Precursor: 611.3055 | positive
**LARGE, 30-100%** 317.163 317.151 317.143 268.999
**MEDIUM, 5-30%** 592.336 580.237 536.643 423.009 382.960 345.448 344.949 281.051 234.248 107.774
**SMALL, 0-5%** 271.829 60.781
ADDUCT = [2M+Na]+
FORMULA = C15H22N2O4
RDBE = 6
SMILES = CCc1noc(CC)c1CC(=O)N1CCC(C)(C(=O)O)C1
NAME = 1-[2-(3,5-diethyl-1,2-oxazol-4-yl)acetyl]-3-methylpyrrolidine-3-carboxylic acid
INSTRUMENT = Bruker timsTOF Pro 2
COLLISION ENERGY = 60 eV
CCS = 227.9
